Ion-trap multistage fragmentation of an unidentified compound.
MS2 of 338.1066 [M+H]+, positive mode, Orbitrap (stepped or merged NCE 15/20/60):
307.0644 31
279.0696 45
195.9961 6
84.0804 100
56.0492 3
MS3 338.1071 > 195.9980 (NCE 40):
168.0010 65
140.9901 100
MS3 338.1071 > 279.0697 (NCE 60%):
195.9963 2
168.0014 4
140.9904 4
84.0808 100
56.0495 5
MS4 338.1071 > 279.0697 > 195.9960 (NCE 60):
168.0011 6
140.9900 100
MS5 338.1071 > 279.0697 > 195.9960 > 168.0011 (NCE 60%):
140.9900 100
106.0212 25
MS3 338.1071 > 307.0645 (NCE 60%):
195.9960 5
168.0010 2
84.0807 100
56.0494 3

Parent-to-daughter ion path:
C16H18ClFN3O2+ -(C2H5NO)-> C14H13ClFN2O+ -(C5H9N)-> C9H4ClFNO+ -(CO)-> C8H4ClFN+
C16H18ClFN3O2+ -(CH5N)-> C15H13ClFN2O2+
Question: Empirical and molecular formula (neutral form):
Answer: C16H17ClFN3O2
Question: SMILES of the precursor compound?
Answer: CNC(=O)C1CCCCN1C(=O)c1[nH]c2ccc(F)cc2c1Cl
